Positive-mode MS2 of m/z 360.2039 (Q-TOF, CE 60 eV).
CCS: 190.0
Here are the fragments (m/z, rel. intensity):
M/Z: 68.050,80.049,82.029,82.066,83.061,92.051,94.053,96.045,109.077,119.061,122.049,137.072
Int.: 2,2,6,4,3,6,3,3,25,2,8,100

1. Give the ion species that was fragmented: [M+H]+
2. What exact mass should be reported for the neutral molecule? 359.1957
3. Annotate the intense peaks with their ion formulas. 137.072 C7H9N2O+; 109.077 C6H9N2+; 94.053 C5H6N2+; 92.051 C6H6N+; 82.066 C5H8N+; 82.029 C4H4NO+
4. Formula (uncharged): C18H25N5O3
5. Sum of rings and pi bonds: 9
6. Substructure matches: amide; piperidine; pyrazole
7. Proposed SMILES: CCc1nn(C)cc1C(=O)N1CCCCC1c1nnc(C2CCCO2)o1
